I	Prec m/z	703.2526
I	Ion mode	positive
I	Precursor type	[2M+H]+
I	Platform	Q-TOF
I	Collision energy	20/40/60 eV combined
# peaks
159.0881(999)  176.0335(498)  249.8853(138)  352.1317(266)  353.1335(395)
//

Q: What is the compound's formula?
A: C19H17N3O4
Q: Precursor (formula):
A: C38H35N6O8+
Q: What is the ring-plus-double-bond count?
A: 13
Q: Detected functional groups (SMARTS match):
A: amide; lactam; benzene ring
Q: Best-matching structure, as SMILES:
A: Cn1c(=O)oc2c(C(=O)Nc3ccccc3N3CCCC3=O)cccc21
